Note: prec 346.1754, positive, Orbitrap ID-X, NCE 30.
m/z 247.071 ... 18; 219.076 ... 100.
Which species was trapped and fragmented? [M+H]+
Formulas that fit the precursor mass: C18H23N3O4 (-2.1 ppm), C11H23N9O2S (-4.1 ppm), C11H28N3O7P (+4.7 ppm), C13H26F3N3O2S (-4.8 ppm); 24 CHNOPSFCl formulas within 5 ppm
Proposed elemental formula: C18H23N3O4
Peak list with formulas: 247.071 C12H11N2O4+; 219.076 C11H11N2O3+
Best-matching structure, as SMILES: CC1CCN(C(=O)CN2CCN(c3ccc4c(c3)OCO4)C2=O)CC1
